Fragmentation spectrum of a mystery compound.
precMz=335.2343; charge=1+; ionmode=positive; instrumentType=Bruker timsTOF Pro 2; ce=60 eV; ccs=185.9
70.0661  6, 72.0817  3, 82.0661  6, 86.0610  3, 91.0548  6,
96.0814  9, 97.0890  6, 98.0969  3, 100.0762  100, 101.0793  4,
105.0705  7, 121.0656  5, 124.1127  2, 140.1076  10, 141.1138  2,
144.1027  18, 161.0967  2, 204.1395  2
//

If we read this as [M+H]+, the neutral should be 335.2343 - 1.0073 = 334.2270 Da.
Tolerance 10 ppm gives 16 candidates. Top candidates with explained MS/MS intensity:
C16H31FN2O4 +0.7 ppm, 76%
C19H30N2O3 +4.1 ppm, 87%
C13H31N6O2P +7.2 ppm, 77%
C12H27FN8O2 +8.7 ppm, 78%
Fragment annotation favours C19H30N2O3, with a +4.1 ppm error and RDBE of 6.
Working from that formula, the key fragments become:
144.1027 C7H14NO2+, loss of C12H17NO
140.1076 C8H14NO+, loss of C11H17NO2
105.0705 C8H9+, loss of C11H22N2O3
100.0762 C5H10NO+, loss of C14H21NO2; methylene-morpholinium
97.0890 C6H11N+, loss of C13H20NO3
96.0814 C6H10N+, loss of C13H21NO3
91.0548 C7H7+, loss of C12H24N2O3
82.0661 C5H8N+, loss of C14H23NO3
70.0661 C4H8N+, loss of C15H23NO3
Structure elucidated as Cc1ccc(OC2CCN(CC(O)CN3CCOCC3)CC2)cc1; its formula is C19H30N2O3.
